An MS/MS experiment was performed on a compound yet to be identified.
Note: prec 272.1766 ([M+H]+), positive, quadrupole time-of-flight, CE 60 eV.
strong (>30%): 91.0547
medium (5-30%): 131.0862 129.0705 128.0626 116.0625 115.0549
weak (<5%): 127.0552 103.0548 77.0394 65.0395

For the [M+H]+ case the neutral comes to 272.1766 - 1.0073 = 271.1693 Da.
Tolerance 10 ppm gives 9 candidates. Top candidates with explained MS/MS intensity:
C13H22FN3O2 -1.0 ppm, 75%
C14H26NO2P -2.9 ppm, 61%
C16H21N3O +3.2 ppm, 98%
C9H18FN9 +8.9 ppm, 86%
C13H25N3OS -9.3 ppm, 60%
The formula C16H21N3O best accounts for the observed fragments, at +3.2 ppm and RDBE 8.
Proposed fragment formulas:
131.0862 C10H11+, loss of C6H11N3O
129.0705 C10H9+, loss of C6H13N3O
116.0625 C9H8+, loss of C7H14N3O
115.0549 C9H7+, loss of C7H15N3O
91.0547 C7H7+, loss of C9H15N3O; benzyl/tropylium
Substructures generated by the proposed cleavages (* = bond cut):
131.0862 *CC(C)=Cc1ccccc1
129.0705 *CC(C)=Cc1ccccc1
116.0625 *C(C)=Cc1ccccc1
115.0549 *C(C)=Cc1ccccc1
What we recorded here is 7-(2-methyl-3-phenylprop-2-en-1-yl)-octahydroimidazo[1,5-a]pyrazin-3-one, with formula C16H21N3O and SMILES c1cccc(C=C(C)CN2CCN3C(=O)NCC3C2)c1.
